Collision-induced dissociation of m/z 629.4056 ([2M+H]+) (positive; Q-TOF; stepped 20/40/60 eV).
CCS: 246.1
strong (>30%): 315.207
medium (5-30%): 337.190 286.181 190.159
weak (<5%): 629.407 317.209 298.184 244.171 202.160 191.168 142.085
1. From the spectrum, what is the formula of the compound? C19H26N2O2
2. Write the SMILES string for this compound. C(c1ccc(C)cc1)C1CCCN(C(=O)C2CCC(=O)NC2)C1
